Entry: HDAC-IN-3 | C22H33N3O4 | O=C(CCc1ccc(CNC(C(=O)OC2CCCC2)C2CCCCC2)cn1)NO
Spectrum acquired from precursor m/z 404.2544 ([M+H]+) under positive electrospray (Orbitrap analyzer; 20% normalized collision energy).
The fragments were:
<mz>404.2558 371.2342 336.1931 303.1711 163.0867 148.0756</mz>
<i>0.29 0.34 0.06 0.11 0.16 1.00</i>
<assignment>"C22H34N3O4+" "C22H31N2O3+" "C17H26N3O4+" "C17H23N2O3+" "C9H11N2O+" "C9H10NO+"</assignment>
